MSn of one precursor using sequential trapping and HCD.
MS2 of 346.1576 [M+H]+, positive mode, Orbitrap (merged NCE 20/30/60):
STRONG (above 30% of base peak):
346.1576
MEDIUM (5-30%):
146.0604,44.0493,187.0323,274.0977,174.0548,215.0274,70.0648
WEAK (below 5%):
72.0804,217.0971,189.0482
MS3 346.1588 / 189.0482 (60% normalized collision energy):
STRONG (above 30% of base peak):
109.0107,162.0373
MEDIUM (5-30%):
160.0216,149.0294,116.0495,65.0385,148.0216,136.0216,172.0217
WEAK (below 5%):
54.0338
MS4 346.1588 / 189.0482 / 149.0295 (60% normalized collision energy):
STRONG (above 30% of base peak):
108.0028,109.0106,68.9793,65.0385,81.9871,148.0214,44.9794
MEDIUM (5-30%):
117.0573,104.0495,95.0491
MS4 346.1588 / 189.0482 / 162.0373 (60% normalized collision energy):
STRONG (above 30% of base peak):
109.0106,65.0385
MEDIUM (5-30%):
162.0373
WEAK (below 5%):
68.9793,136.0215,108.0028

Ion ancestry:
C18H24N3O2S+, minus C8H15NO2 gives C10H9N2S+, minus C2H2N gives C8H7NS+
C18H24N3O2S+, minus C8H15NO2 gives C10H9N2S+, minus CHN gives C9H8NS+
Which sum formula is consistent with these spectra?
C18H23N3O2S
Output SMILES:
CCCCOCCCN1CC(=O)C(c2nc3ccccc3s2)=C1N
What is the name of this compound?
(Chimeric precursor selection)
